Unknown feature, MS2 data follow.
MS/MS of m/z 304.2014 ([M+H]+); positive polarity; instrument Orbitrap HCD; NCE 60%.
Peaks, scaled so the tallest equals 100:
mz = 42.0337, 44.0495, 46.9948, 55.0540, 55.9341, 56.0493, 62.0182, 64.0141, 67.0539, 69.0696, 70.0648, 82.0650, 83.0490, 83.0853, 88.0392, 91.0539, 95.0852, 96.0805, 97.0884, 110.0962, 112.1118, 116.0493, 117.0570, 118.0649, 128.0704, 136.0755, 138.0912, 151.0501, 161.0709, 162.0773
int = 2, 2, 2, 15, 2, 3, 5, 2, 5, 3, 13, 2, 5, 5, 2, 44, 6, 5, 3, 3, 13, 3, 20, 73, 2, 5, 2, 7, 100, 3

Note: [M+H]+ assumed; M = 304.2014 - 1.0073 = 303.1941 Da.
5 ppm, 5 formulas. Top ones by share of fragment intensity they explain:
C12H26ClN7 +1.0 ppm, 51%
C17H25N3O2 -1.8 ppm, 96%
C10H22FN9O +3.3 ppm, 43%
Unlike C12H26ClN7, C17H25N3O2 can explain m/z 83.0490, namely as C5H7O+.
Most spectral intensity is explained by C17H25N3O2; it sits at -1.8 ppm with RDBE 7.
Assigned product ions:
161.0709 C9H9N2O+, loss of C8H17NO
118.0649 C8H8N+, loss of C9H18N2O2
117.0570 C8H7N+, loss of C9H19N2O2
91.0539 C7H7+, loss of C10H19N3O2
55.0540 C4H7+, loss of C13H19N3O2
Cleaved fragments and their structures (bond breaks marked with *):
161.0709 *C(=O)Nc1cccc(C2CC2)n1
118.0649 *c1cccc(C2CC2)n1
117.0570 *c1cccc(C2CC2)n1
55.0540 *CC(*)(C)C
The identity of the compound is COC1CCN(C(=O)Nc2cccc(C3CC3)n2)CC1(C)C, formula C17H25N3O2.
